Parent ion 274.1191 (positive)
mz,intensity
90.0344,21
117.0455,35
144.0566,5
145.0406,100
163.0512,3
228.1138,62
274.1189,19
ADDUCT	[M+H]+
FORMULA	C14H15N3O3
PRECURSOR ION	C14H16N3O3+
FRAGMENTS	228.1138 C13H14N3O+, 145.0406 C8H5N2O+, 144.0566 C8H6N3+, 117.0455 C7H5N2+, 90.0344 C6H4N+
NEUTRAL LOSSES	CH2O2 (formic acid (or H2O + CO)) to 228.1138
RDBE	9
SMILES	O=C(NC1(C(=O)O)CCCC1)c1cn2ccccc2n1
INSTRUMENT	Bruker timsTOF Pro 2
COLLISION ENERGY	stepped 20/40/60 eV
CCS	165.0
